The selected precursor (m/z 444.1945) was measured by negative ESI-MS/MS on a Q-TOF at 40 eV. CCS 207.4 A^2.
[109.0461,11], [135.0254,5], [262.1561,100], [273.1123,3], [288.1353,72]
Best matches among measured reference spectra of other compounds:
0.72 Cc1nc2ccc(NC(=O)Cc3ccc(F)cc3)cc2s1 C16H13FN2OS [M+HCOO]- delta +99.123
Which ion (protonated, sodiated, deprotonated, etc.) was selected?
[M+HCOO]-
Monoisotopic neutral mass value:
399.1958
Formula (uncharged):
C22H26FN3O3
Give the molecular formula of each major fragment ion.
288.1353 C15H18N3O3-, 262.1561 C14H20N3O2-, 135.0254 C8H4FO-, 109.0461 C7H6F-
What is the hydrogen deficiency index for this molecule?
11
2D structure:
COc1ccccc1N1CCC(NC(=O)CNC(=O)Cc2cccc(F)c2)CC1
